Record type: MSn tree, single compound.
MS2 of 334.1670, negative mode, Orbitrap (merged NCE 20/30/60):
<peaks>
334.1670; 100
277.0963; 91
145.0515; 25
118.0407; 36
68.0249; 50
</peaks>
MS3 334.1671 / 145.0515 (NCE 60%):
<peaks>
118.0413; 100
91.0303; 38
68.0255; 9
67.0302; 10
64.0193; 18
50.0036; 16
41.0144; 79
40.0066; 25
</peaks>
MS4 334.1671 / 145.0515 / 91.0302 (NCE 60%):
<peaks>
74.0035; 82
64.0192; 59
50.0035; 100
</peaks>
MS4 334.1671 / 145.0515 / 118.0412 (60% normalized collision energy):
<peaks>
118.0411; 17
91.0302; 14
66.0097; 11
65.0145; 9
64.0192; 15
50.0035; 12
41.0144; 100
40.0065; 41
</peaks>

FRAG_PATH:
C19H20N5O-, minus C12H15NO gives C7H5N4-, minus C2H2N2 gives C5H3N2-
C19H20N5O-, minus C12H15NO gives C7H5N4-, minus CHN gives C6H4N3-
- which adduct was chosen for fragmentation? [M-H]-
- Deduce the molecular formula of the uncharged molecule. C19H21N5O
- 2D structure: CC(C)(C)C(NC(=O)c1ccnc(-n2cncn2)c1)c1ccccc1
